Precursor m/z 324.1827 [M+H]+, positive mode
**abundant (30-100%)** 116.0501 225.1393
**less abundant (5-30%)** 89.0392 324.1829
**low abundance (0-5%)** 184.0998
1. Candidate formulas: C18H21N5O (+2.5 ppm), C12H23F2N5O3 (-4.6 ppm), C13H27FN3O3P (-6.1 ppm); 22 CHNOPSFCl formulas within 10 ppm
2. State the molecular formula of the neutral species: C18H21N5O
3. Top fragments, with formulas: 225.1393 C15H17N2+; 116.0501 C8H6N+; 89.0392 C7H5+
4. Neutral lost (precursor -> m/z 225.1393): C3H5N3O
5. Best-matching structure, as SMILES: Cn1c(C2C(C3CC3)CCN2Cc2ccc(C#N)cc2)n[nH]c1=O
6. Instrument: Bruker timsTOF Pro 2
7. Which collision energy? 20/40/60 eV combined
8. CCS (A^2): 182.1
